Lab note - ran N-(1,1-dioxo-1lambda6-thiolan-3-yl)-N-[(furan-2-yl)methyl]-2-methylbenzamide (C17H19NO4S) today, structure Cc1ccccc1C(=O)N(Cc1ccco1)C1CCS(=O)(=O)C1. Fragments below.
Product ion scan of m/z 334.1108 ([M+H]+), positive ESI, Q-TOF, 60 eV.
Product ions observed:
81.034 [100] C5H5O+
91.055 [6] C7H7+
91.058 [8]
119.050 [6] C8H7O+
